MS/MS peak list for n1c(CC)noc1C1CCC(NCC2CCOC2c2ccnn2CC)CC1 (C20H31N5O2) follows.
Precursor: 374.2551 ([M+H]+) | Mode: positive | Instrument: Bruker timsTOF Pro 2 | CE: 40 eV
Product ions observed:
208.1452 <18> 179.1185 <81> 167.1183 <100> 149.1071 <6> 137.1073 <8> 125.0713 <5> 121.0767 <6> 81.0698 <27>
Collision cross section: 187.0
